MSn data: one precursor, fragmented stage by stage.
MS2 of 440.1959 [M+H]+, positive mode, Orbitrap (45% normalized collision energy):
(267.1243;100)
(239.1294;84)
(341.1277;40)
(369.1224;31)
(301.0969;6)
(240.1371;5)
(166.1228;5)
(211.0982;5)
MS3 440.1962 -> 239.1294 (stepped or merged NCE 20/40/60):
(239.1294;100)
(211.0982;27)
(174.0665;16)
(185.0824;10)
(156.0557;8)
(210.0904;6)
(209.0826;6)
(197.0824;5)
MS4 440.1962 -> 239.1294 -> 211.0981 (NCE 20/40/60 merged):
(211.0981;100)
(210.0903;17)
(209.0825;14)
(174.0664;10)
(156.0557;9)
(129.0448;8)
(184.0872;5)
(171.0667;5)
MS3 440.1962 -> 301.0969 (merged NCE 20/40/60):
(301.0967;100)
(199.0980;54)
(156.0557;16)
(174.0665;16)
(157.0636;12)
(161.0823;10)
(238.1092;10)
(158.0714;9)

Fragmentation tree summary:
C22H27ClN7O+ -(C8H12ClN3O)-> C14H15N4+ -(C2H4)-> C12H11N4+
C22H27ClN7O+ -(C8H13NO)-> C14H14ClN6+
- Which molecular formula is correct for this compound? C22H26ClN7O
- Connectivity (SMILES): O=C(C1CCCN(c2ccc3[nH]c(C4(n5cc(Cl)cn5)CC4)nc3n2)C1)N1CCCC1
